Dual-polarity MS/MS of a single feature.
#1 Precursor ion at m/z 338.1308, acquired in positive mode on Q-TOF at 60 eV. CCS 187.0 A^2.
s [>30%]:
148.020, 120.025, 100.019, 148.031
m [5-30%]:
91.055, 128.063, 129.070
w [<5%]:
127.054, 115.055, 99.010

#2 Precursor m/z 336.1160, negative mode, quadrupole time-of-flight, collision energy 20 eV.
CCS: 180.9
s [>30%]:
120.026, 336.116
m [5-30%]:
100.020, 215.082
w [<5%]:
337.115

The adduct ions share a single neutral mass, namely 337.1235 from 338.1308 as [M+H]+; 337.1233 from 336.1160 as [M-H]-.
Formula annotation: C19H16FN3O2. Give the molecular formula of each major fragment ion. from the [M-H]- precursor, 215.082 C12H11N2O2-; 120.026 C7H3FN-; 100.020 C7H2N-. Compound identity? rac-5-cyano-2-fluoro-N-[(2R,3S)-6-oxo-2-phenylpiperidin-3-yl]benzamide. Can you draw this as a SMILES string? N#Cc1ccc(F)c(C(=O)NC2CCC(=O)NC2c2ccccc2)c1.
